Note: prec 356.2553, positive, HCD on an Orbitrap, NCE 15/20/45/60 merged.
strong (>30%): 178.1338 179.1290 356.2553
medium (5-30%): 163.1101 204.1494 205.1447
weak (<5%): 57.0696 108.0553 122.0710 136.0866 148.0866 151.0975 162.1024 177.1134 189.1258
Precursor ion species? [M+H]+
Give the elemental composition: C19H29N7
Interpreted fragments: 205.1447 C11H17N4+, 204.1494 C12H18N3+, 179.1290 C9H15N4+, 178.1338 C10H16N3+, 163.1101 C9H13N3+, 151.0975 C7H11N4+, 148.0866 C8H10N3+
Write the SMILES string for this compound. CCNc1cc(C)nc(N2CCN(c3ccc(C(C)(C)C)nn3)CC2)n1
